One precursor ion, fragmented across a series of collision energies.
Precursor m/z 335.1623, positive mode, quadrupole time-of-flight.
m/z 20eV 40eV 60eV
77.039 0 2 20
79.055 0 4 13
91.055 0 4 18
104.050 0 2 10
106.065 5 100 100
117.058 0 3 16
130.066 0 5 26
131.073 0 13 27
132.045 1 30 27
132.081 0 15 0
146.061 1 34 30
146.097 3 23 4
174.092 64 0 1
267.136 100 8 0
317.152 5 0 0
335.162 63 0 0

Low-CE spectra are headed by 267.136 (C14H15N6+); high-CE spectra are headed by 106.065 (C7H8N+).
Q: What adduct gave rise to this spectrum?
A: [M+H]+
Q: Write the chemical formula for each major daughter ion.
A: 267.136 C14H15N6+, 174.092 C11H12NO+, 146.097 C10H12N+, 146.061 C9H8NO+, 132.081 C9H10N+, 132.045 C8H6NO+, 131.073 C9H9N+, 130.066 C9H8N+
Q: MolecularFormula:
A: C18H18N6O
Q: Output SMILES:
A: O=C(Nc1cccc(CNc2cncc(-n3cccn3)n2)c1)C1CC1
